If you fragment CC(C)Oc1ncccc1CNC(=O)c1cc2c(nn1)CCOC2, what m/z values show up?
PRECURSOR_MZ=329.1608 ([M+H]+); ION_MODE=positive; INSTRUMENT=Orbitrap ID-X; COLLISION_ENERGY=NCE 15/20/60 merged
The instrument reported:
Product m/z,intensity,assignment
77.038,2,C6H5+
80.049,24,C5H6N+
96.044,3,C5H6NO+
105.033,2,C7H5O+
108.044,100,C6H6NO+
150.066,4,C7H8N3O+
150.091,4,C9H12NO+
180.077,46,C8H10N3O2+
181.061,10,
287.114,84,C14H15N4O3+
329.160,5,C17H21N4O3+
